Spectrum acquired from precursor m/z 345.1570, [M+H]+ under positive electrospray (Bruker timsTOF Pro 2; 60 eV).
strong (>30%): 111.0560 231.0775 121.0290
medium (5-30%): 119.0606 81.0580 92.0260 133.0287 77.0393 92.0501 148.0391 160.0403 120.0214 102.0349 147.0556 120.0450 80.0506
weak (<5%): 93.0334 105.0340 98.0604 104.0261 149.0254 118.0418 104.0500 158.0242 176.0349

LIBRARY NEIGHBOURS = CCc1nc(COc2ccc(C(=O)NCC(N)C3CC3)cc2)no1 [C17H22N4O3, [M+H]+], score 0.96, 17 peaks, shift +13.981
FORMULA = C17H20N4O4
FRAGMENTS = 231.0775 C12H11N2O3+; 148.0391 C8H6NO2+; 133.0287 C8H5O2+; 121.0290 C7H5O2+; 111.0560 C5H7N2O+; 92.0501 C6H6N+; 81.0580 C5H7N+; 77.0393 C6H5+
DIAGNOSTIC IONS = 77.0393 = phenyl
SMILES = CCc1nc(COc2ccc(C(=O)NC3CCN(C)C3=O)cc2)no1
